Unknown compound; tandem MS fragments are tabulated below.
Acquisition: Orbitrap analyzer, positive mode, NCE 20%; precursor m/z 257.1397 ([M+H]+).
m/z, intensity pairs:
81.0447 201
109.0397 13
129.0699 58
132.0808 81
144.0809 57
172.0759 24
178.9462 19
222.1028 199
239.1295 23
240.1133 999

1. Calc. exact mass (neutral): 256.1324
2. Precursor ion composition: C14H17N4O+
3. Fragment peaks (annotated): 240.1133 C14H14N3O+, 222.1028 C14H12N3+, 144.0809 C10H10N+, 132.0808 C9H10N+, 81.0447 C4H5N2+
4. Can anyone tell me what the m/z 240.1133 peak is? C14H14N3O+
5. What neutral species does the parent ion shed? H3N (ammonia) to 240.1133
6. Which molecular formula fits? C14H16N4O
7. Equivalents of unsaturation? 9
8. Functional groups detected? amide, primary amine, benzene ring, pyrazole
9. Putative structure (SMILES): NC1c2ccccc2CC1NC(=O)Cn1cccn1
